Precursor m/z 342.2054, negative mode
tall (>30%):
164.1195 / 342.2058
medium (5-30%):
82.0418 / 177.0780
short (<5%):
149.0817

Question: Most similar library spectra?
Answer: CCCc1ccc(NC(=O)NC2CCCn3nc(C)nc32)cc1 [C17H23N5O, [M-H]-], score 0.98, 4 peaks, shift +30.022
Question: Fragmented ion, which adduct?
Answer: [M-H]-
Question: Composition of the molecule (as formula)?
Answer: C17H25N7O
Question: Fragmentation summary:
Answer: 177.0780 C8H9N4O-, 164.1195 C9H14N3-, 82.0418 C3H4N3-
Question: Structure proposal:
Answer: Cc1nc2n(n1)CCCC2NC(=O)Nc1ccnn1C1CCCCC1
Question: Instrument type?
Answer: Bruker timsTOF Pro 2
Question: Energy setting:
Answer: 20 eV
Question: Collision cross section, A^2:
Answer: 192.6
